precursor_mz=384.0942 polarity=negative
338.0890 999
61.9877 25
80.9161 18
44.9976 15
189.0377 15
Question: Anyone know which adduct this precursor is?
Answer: [M+HCOO]-
Question: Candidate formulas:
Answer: C16H21NO3S2 (-0.9 ppm), C12H18FNO9 (-1.7 ppm), C10H22N5O2PS2 (+2.2 ppm), C13H19F2NO5S (+2.4 ppm), C9H18F4N3O4P (-3.3 ppm); 34 CHNOPSFCl formulas within 5 ppm
Question: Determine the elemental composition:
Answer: C16H21NO3S2
Question: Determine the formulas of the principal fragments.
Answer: 338.0890 C16H20NO3S2-
Question: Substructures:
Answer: alcohol, sulfonamide, benzene ring, thiophene
Question: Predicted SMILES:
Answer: CC(C)CS(=O)(=O)NCc1ccc(C(O)c2ccccc2)s1
Question: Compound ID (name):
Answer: N-({5-[hydroxy(phenyl)methyl]thiophen-2-yl}methyl)-2-methylpropane-1-sulfonamide
Question: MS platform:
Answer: Orbitrap ID-X
Question: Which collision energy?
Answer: NCE 20
